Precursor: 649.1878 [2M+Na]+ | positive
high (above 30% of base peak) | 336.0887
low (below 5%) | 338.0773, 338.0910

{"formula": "C14H19NO5S", "precursor_ion": "C28H38N2NaO10S2+", "instrument": "Bruker timsTOF Pro 2", "collision_energy": "40 eV", "ccs": "253.1"}
